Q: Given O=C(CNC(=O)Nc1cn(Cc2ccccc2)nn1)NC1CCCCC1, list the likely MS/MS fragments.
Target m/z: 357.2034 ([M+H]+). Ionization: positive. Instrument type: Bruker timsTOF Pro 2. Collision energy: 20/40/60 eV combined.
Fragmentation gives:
minor [up to 5%]:
230.1034 [C11H12N5O+],83.0862 [C6H11+],75.0559 [C2H7N2O+]
intermediate [5 to 30%]:
258.0987 [C12H12N5O2+],100.1127 [C6H14N+]
dominant [over 30%]:
201.0774 [C10H9N4O+],157.1338 [C8H17N2O+],91.0547 [C7H7+]
